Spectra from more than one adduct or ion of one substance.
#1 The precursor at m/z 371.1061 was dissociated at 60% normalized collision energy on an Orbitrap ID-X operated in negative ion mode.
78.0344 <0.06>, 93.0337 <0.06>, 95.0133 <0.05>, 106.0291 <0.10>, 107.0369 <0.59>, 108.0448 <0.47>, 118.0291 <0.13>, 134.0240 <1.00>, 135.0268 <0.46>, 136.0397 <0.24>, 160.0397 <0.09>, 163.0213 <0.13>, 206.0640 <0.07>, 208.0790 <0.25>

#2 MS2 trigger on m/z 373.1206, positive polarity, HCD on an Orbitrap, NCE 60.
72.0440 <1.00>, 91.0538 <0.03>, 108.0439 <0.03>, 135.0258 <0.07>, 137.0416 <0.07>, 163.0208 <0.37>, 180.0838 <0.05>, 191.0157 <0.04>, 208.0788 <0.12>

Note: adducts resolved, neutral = 372.1134 from 371.1061 as [M-H]-, 372.1133 from 373.1206 as [M+H]+.
{"formula": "C19H20N2O4S", "fragments": "from the [M-H]- precursor, 208.0790 C11H14NOS-; 135.0268 C8H7S-; 134.0240 C7H4NO2-; 108.0448 C6H6NO-; 107.0369 C6H5NO-", "name": "N5-(2H-1,3-BENZODIOXOL-5-YL)-N2,N2-DIMETHYL-4,5,6,7-TETRAHYDRO-1-BENZOTHIOPHENE-2,5-DICARBOXAMIDE", "smiles": "C(=O)(c1cc2c(s1)CCC(C(=O)Nc1ccc3c(c1)OCO3)C2)N(C)C"}
